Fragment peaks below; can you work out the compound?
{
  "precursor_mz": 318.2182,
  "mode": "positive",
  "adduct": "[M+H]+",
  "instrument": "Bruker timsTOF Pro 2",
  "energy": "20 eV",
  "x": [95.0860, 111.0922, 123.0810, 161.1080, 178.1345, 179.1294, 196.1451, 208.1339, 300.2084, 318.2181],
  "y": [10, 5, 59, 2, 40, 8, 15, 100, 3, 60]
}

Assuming [M+H]+, what neutral mass results? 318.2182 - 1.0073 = 317.2109 Da.
The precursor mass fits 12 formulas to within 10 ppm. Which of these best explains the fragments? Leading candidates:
C11H27N9S -0.3 ppm, 67%
C18H27N3O2 +1.9 ppm, 97%
C8H25F2N9O2 +3.1 ppm, 69%
C13H28ClN7 +4.6 ppm, 47%
C11H24FN9O +6.7 ppm, 57%
Best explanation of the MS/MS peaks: C18H27N3O2 (+1.9 ppm, RDBE 7).
Identify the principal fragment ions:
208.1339 C12H18NO2+, loss of C6H10N2
196.1451 C10H18N3O+, loss of C8H10O
179.1294 C11H17NO+, loss of C7H11N2O
178.1345 C10H16N3+, loss of C8H12O2
123.0810 C8H11O+, loss of C10H17N3O
111.0922 C6H11N2+, loss of C12H17NO2
95.0860 C7H11+, loss of C11H17N3O2
All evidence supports C18H27N3O2 with the connectivity Cc1nn(C)c(C)c1C1OCCC1NC(=O)C1=CCCCCC1.
Stereochemistry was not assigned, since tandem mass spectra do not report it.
